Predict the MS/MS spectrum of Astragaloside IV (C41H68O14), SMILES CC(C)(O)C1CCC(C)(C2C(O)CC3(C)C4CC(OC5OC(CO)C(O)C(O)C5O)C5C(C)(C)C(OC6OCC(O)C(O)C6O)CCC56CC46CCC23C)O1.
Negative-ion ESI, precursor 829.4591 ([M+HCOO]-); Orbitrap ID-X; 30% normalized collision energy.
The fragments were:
m/z 71.0135 (rel. int. 72) (C3H3O2-); 89.0239 (rel. int. 100) (C3H5O3-); 119.0345 (rel. int. 80) (C4H7O4-).
